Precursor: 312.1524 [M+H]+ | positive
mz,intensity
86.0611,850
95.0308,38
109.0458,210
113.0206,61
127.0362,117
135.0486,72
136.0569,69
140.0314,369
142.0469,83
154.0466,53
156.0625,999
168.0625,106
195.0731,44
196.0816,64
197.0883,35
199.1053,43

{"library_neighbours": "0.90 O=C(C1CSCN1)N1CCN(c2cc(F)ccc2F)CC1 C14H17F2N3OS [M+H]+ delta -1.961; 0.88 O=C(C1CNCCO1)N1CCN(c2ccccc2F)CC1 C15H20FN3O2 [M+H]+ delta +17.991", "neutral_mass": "311.1445", "formula": "C15H19F2N3O2", "precursor_ion": "C15H20F2N3O2+", "fragments": "168.0625 C9H8F2N+; 156.0625 C8H8F2N+; 140.0314 C7H4F2N+; 127.0362 C7H5F2+; 86.0611 C4H8NO+", "smiles": "O=C(C1CNCCO1)N1CCN(c2cc(F)ccc2F)CC1", "instrument": "Bruker timsTOF Pro 2", "collision_energy": "60 eV", "ccs": "176.1"}
